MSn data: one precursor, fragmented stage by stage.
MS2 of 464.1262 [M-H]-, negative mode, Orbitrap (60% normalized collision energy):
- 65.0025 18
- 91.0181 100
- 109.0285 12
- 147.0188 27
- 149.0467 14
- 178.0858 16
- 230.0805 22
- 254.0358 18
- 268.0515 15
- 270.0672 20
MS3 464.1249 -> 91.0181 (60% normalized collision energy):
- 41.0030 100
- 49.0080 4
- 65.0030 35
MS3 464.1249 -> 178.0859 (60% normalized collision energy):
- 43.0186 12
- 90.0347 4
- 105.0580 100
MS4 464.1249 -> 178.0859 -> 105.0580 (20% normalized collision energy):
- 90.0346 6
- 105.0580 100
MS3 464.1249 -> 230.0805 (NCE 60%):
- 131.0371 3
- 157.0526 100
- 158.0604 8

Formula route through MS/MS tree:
C26H23ClNO5- -(C20H20ClNO4)-> C6H3O-
C26H23ClNO5- -(C16H11ClO3)-> C10H12NO2- -(C3H5O2)-> C7H7N-
Which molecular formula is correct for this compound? C26H24ClNO5
What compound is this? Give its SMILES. CCOC(=O)C1=C(C)NC2=C(C(=O)CC(c3ccc(Cl)cc3)C2)C1c1ccc2c(c1)OCO2
